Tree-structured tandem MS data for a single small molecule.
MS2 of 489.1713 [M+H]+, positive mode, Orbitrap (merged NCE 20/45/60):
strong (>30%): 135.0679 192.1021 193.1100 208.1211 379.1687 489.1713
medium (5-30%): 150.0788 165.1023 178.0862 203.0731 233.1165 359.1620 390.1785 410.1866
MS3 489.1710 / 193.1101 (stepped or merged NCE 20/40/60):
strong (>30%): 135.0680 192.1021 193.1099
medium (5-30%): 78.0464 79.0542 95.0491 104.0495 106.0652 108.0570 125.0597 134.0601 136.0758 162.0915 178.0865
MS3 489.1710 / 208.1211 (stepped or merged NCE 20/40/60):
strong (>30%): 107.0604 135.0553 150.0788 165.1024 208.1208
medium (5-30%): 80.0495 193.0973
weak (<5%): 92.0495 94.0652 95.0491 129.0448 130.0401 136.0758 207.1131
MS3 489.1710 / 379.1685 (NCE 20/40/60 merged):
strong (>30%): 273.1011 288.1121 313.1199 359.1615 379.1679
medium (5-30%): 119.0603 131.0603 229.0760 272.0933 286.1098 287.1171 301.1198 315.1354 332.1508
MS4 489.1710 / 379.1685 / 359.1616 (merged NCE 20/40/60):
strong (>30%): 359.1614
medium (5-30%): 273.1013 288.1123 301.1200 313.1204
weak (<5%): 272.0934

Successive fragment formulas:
C22H26FN6O4S+, minus C2H6O3S gives C20H20FN6O+, minus FH gives C20H19N6O+
Q: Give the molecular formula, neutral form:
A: C22H25FN6O4S
Q: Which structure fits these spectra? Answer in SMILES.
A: COc1cc(N2CCOCC2)ccc1Nc1ncc(F)c(Nc2ccccc2NS(C)(=O)=O)n1
